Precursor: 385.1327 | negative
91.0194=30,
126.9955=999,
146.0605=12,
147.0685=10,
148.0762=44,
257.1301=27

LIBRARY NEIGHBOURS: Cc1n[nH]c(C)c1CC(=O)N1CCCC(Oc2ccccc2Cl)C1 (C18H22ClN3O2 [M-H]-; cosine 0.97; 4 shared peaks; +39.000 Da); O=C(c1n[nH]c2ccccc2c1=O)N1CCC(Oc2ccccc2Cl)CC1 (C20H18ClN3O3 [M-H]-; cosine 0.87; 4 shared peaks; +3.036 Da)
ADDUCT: [M-H]-
CANDIDATE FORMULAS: C21H23ClN2O3 (+0.7 ppm), C13H27ClN4O5S (+2.4 ppm), C16H23ClF4N2O2 (+4.0 ppm), C16H32Cl2N2S2 (+4.1 ppm), C10H23ClN8O6 (-7.6 ppm); 127 CHNOPSFCl formulas within 10 ppm
FORMULA: C21H23ClN2O3
RDBE: 11
SMILES: O=C(c1cc2c([nH]c1=O)CCCC2)N1CCCC(Oc2ccccc2Cl)C1
INSTRUMENT: Bruker timsTOF Pro 2
COLLISION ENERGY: 60 eV
CCS: 193.8
